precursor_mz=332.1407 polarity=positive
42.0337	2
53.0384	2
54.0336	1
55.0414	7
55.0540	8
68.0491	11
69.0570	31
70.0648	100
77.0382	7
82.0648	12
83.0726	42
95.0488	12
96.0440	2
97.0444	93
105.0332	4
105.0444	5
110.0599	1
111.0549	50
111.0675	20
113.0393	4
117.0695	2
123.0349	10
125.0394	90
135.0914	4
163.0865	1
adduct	[M+H]+
neutral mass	331.1332
formula	C17H18FN3O3
fragments	125.0394 C7H6FO+, 111.0549 C5H7N2O+, 97.0444 C6H6F+, 83.0726 C5H9N+, 70.0648 C4H8N+
diagnostic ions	77.0382 = phenyl; 70.0648 = pyrrolinium (proline/pyrrolidine immonium)
rdbe	10
smiles	Cc1ccc(OC2CCN(C(=O)COc3ccccc3F)C2)nn1
instrument	Orbitrap ID-X
collision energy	60% (normalized)
